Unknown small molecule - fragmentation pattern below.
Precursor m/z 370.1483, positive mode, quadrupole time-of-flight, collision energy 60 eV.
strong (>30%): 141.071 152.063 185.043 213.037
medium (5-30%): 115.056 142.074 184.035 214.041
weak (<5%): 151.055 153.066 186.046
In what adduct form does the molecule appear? [M+H]+. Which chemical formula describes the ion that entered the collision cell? C21H24NO3S+. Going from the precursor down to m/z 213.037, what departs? C8H15NO2. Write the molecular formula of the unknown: C21H23NO3S. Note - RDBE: 11. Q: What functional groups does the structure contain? ester, amide, benzene ring, piperidine, thiophene. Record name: ethyl 1-{4H,5H-naphtho[1,2-b]thiophene-2-carbonyl}piperidine-3-carboxylate. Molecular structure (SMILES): CCOC(=O)C1CCCN(C(=O)c2cc3c(s2)-c2ccccc2CC3)C1.
